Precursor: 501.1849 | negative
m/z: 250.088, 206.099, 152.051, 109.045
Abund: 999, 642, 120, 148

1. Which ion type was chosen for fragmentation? [2M-H]-
2. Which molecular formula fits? C13H14FNO3
3. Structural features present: carboxylic acid; amide; benzene ring; pyrrolidine; aryl fluoride
4. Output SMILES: Cc1ccc(C(=O)N2CCC(C(=O)O)C2)cc1F
5. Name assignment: 1-(3-fluoro-4-methylbenzoyl)pyrrolidine-3-carboxylic acid
6. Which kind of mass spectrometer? Bruker timsTOF Pro 2
7. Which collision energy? 20/40/60 eV combined
8. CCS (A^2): 218.0
